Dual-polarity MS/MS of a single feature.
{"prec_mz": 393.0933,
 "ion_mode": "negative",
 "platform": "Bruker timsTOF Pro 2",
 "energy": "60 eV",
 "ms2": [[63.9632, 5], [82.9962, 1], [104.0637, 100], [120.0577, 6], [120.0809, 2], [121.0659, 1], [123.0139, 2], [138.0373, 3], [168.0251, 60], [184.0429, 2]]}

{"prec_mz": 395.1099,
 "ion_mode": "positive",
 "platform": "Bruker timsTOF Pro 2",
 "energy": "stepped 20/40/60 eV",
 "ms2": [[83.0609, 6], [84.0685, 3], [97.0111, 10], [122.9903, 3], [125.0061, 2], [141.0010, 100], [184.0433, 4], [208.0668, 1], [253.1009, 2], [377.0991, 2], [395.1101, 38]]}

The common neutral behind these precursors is 394.1006 from 393.0933 as [M-H]-; 394.1026 from 395.1099 as [M+H]+.
{"formula": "C18H22N2O4S2", "fragments": "from the [M+H]+ precursor, 184.0433 C8H10NO2S+; 141.0010 C6H5O2S+; 122.9903 C6H3OS+; 97.0111 C5H5S+; 83.0609 C4H7N2+", "smiles": "Cc1ccc(S(=O)(=O)N2CCN(Cc3csc(C(=O)O)c3)CC2)cc1C", "name": "4-{[4-(3,4-dimethylbenzenesulfonyl)piperazin-1-yl]methyl}thiophene-2-carboxylic acid"}
